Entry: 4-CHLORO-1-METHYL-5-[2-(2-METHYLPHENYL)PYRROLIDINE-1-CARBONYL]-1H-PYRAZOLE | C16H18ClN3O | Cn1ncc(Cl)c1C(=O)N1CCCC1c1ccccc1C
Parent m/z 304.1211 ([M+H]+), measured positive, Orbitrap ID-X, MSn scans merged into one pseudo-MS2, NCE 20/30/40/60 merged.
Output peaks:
304.122,17; 212.059,34;
172.027,6; 145.101,54;
143.000,100; 130.077,11;
129.070,8; 128.062,8;
117.070,5; 115.054,9;
105.070,25; 91.054,4;
87.995,12; 80.037,15;
79.054,5; 73.979,26;
60.984,11; 52.018,8;
46.968,5; 42.034,11
